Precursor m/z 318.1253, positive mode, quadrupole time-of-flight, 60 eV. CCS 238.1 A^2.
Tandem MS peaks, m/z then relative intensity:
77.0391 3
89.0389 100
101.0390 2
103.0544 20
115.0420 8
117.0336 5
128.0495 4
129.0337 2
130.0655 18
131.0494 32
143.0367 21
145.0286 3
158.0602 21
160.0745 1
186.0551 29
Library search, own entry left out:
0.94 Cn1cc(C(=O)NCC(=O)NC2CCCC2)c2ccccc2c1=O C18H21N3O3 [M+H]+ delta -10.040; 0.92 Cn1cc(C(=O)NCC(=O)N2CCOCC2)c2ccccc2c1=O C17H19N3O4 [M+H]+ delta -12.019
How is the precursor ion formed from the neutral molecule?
[M+H]+
Neutral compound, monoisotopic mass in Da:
317.1176
Formula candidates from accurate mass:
C8H18ClF2N7O2 (+0.5 ppm), C16H16FN3O3 (+1.4 ppm), C12H20F4NO2P (+3.9 ppm); 51 CHNOPSFCl formulas within 10 ppm
Best-fit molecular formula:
C16H16FN3O3
IHD?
10
Structure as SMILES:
C1C(F)CC(C(N)=O)N1C(=O)c1cn(C)c(=O)c2ccccc12
